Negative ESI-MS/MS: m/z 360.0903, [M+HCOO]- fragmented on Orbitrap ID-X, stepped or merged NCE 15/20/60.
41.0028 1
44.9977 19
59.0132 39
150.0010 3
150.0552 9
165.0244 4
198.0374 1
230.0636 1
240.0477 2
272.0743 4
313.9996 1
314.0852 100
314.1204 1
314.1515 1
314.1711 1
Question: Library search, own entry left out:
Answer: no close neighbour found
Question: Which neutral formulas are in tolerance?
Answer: C10H14FN7O2S (+2.3 ppm), C17H17NO3S (-2.6 ppm), C7H13ClF3N9 (-4.3 ppm), C17H14FNO4 (+4.5 ppm); 25 CHNOPSFCl formulas within 5 ppm
Question: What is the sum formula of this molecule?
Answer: C17H17NO3S
Question: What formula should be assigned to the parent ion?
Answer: C18H18NO5S-
Question: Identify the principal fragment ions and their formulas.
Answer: 314.0852 C17H16NO3S-, 272.0743 C15H14NO2S-, 165.0244 C8H7NOS-, 150.0010 C7H4NOS-, 59.0132 C2H3O2-, 44.9977 CHO2-
Question: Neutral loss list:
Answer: CH2O2 (formic acid from the adduct) to 314.0852
Question: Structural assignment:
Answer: O(Cc1ccccc1Sc1ccc(NC(C)=O)cc1)C(C)=O
